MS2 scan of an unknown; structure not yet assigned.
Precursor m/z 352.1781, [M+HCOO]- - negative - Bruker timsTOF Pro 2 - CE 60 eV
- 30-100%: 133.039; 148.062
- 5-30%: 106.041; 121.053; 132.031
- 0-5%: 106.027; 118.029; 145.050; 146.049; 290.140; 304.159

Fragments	148.062 C6H6N5-, 146.049 C6H4N5-, 132.031 C5H2N5-, 121.053 C5H5N4-
Formula	C18H21N5
Groups	aniline nitrogen, benzene ring, pyrazole, pyrimidine
Smiles	Cn1cc2c(NC3CCCC(c4ccccc4)C3)ncnc2n1
